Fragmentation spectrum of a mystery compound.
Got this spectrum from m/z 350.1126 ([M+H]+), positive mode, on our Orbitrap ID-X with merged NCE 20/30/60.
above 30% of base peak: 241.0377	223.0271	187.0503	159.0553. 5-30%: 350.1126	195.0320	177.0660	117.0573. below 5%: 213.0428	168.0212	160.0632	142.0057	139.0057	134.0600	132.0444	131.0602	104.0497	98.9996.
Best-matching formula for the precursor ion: C14H17ClN7O2+. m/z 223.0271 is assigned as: C10H8ClN2O2+. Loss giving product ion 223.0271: C4H9N5. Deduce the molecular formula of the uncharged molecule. C14H16ClN7O2. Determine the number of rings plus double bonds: 10. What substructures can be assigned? amide, aniline nitrogen, urea, benzene ring, aryl chloride. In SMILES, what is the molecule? O=C(Nc1nc(N(C)C)n[nH]1)c1ccc(Cl)c(N2CCNC2=O)c1.
